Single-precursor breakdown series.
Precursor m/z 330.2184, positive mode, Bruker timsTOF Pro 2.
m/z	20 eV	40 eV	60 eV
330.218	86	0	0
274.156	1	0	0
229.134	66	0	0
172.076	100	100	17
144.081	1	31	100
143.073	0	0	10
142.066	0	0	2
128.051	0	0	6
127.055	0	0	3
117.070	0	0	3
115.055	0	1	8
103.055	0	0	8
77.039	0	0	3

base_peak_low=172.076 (C11H10NO+); base_peak_high=144.081 (C10H10N+)
1. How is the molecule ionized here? [M+H]+
2. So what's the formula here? C19H27N3O2
3. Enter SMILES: CC(C(=O)NC(C)(C)C)N(C)Cc1cc2ccccc2n(C)c1=O
